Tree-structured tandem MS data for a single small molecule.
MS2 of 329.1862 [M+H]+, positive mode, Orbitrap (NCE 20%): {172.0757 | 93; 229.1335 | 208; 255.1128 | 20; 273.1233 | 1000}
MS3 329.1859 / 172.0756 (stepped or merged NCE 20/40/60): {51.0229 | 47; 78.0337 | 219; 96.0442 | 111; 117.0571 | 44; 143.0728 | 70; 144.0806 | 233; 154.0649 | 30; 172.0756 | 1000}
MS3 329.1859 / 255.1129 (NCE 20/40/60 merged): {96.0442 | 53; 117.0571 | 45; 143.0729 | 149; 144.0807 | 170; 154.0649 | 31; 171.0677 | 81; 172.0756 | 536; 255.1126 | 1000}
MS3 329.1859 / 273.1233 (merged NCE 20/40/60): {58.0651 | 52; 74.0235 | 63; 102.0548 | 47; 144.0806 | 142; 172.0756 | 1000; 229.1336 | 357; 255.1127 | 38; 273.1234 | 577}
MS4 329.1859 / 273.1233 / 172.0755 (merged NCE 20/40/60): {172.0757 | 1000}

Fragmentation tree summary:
C19H25N2O3+, minus C8H15NO2 gives C11H10NO+
C19H25N2O3+, minus C4H10O gives C15H15N2O2+
C19H25N2O3+, minus C4H8 gives C15H17N2O3+, minus C4H7NO2 gives C11H10NO+
Question: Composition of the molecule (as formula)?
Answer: C19H24N2O3
Question: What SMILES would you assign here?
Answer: C(CCNC(=O)OC(C)(C)C)Oc1ccc(-c2ccccn2)cc1
